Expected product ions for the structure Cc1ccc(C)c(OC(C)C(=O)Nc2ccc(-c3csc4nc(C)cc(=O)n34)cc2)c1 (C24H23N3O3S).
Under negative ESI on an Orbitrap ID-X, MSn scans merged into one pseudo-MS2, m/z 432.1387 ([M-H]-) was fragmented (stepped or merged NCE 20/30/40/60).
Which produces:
#m/z	rel_int	label
432.136	60	C24H22N3O3S-
360.116	367
327.136	82
326.128	56
310.064	106
257.038	388
251.076	106
250.068	169
224.058	79
149.006	63
147.998	278
121.065	1000	C8H9O-
